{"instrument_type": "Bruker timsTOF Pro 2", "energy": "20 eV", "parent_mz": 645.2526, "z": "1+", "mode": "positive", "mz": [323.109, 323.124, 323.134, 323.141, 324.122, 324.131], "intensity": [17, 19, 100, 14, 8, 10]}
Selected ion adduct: [2M+H]+
Exact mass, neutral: 322.1241
Give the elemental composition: C15H16F2N4O2
